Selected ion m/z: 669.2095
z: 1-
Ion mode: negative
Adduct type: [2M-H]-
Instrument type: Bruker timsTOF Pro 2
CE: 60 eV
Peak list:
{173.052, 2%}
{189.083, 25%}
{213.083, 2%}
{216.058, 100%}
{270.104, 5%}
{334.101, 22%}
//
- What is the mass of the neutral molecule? 335.1081
- Neutral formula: C16H15F2N3O3
- Propose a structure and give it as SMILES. O=C(c1cn(C)nc1-c1ccc(F)cc1F)N1CCC(C(=O)O)C1
